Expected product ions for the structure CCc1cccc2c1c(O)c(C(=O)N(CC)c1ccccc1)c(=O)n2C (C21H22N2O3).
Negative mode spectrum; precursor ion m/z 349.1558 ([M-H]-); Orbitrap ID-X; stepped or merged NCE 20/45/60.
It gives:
short, ≤ 5 % | 93.034
medium, 5–30 % | 92.050 [C6H6N-] / 118.066 [C8H8N-]
tall, > 30 % | 120.081 [C8H10N-] / 349.154 [C21H21N2O3-]
